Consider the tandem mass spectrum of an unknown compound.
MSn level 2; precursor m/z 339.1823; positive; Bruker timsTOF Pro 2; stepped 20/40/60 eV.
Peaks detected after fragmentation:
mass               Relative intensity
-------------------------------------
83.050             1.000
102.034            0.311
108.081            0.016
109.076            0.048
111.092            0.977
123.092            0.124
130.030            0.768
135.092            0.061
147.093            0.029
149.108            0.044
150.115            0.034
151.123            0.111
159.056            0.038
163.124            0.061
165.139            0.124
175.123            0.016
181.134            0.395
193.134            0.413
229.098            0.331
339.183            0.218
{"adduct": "[M+H]+", "precursor_ion": "C19H23N4O2+", "formula": "C19H22N4O2", "smiles": "n1c(C)c(C2OCCC2CNC(=O)c2cccc(C#N)c2)c(C)n1C"}
